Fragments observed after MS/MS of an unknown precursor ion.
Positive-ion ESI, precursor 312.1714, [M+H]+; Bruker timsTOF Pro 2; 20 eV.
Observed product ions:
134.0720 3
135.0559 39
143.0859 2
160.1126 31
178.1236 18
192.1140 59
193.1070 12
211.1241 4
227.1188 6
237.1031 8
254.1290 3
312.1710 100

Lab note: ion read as [M+H]+, so M = 312.1714 - 1.0073 = 311.1641 Da.
Filtering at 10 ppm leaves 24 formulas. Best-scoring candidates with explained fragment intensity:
C15H22FN3O3 -1.3 ppm, 82%
C18H21N3O2 +2.4 ppm, 93%
C13H22ClN7 +5.1 ppm, 89%
C11H18FN9O +7.4 ppm, 93%
C15H25N3O2S -8.4 ppm, 82%
Fragment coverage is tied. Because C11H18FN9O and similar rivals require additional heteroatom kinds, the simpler C18H21N3O2 is chosen (+2.4 ppm; RDBE 10).
Can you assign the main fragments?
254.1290 C15H16N3O+, loss of C3H6O
237.1031 C15H13N2O+, loss of C3H9NO
192.1140 C10H14N3O+, loss of C8H8O
178.1236 C11H16NO+, loss of C7H6N2O
160.1126 C11H14N+, loss of C7H8N2O2
135.0559 C7H7N2O+, loss of C11H15NO
Rough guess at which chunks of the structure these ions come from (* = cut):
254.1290 *C(CN(*)C(=O)c1n[nH]c2c1CCC2)c1ccccc1
178.1236 *N1CC(c2ccccc2)OCC1C
135.0559 *C(=O)c1n[nH]c2c1CCC2
Identified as 4-{1H,4H,5H,6H-cyclopenta[c]pyrazole-3-carbonyl}-5-methyl-2-phenylmorpholine (C18H21N3O2); SMILES: CC1COC(c2ccccc2)CN1C(=O)c1n[nH]c2c1CCC2
